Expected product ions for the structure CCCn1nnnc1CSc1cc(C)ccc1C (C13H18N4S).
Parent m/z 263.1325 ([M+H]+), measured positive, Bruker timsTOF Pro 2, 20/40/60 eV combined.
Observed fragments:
Large	151.058 [C9H11S+]
Medium	105.070 [C8H9+], 178.069, 263.133 [C13H19N4S+], 107.086 [C8H11+], 220.116, 91.055 [C7H7+], 221.086 [C10H13N4S+], 85.052 [C2H5N4+]
Small	77.039 [C6H5+], 163.045, 79.055, 135.027 [C8H7S+], 103.055 [C8H7+], 136.034 [C8H8S+], 117.070, 138.050 [C8H10S+]
CCS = 157.4
